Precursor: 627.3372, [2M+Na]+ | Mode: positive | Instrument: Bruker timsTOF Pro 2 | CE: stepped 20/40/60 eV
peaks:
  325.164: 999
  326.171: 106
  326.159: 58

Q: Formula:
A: C16H22N4O2
Q: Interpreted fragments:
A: 325.164 C16H22N4NaO2+
